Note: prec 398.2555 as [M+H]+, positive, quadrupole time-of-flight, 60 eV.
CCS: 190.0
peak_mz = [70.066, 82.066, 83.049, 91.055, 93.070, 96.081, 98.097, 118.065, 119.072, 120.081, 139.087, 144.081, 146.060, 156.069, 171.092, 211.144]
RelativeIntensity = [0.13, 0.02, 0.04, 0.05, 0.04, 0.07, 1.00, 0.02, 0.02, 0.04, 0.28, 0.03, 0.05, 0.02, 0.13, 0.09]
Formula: C22H31N5O2
Smiles: O=C(NCc1ccc(Cn2cccn2)cc1)NC1CCN(CC2CCOC2)CC1
